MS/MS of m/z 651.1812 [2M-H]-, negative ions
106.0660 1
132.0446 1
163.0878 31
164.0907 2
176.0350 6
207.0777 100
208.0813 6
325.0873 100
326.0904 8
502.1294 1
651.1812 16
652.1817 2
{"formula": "C14H18N2O5S", "fragments": "207.0777 C10H11N2O3-, 163.0878 C9H11N2O-", "groups": "carboxylic acid; sulfone; urea; benzene ring", "smiles": "CN(C(=O)NCc1cccc(C(=O)O)c1)C1CCS(=O)(=O)C1", "instrument": "Bruker timsTOF Pro 2", "collision_energy": "stepped 20/40/60 eV", "ccs": "246.3"}
